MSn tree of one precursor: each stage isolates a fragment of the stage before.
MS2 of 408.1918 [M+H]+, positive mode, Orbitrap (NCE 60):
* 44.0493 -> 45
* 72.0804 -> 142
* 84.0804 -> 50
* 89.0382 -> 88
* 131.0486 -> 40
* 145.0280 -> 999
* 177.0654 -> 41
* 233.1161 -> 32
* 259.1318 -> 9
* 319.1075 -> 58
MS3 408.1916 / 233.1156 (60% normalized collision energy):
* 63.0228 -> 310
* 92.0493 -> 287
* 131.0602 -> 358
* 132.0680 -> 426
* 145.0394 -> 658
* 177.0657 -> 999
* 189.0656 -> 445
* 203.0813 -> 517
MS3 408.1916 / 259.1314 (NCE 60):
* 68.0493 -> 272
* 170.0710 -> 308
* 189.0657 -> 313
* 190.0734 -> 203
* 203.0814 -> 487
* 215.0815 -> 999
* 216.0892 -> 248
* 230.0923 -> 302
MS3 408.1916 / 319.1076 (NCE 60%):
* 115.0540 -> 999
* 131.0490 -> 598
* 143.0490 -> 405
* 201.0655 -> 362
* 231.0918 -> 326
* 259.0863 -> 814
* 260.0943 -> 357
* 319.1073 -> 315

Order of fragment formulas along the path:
C23H26N3O4+, minus C11H11O2 gives C12H15N3O2+
C23H26N3O4+, minus C9H9O2 gives C14H17N3O2+
C23H26N3O4+, minus C4H11NO gives C19H15N2O3+
- Proposed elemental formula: C23H25N3O4
- Structure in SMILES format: CCN1CCN(c2ccc(C(=O)OC)cc2NC(=O)c2cc3ccccc3o2)CC1
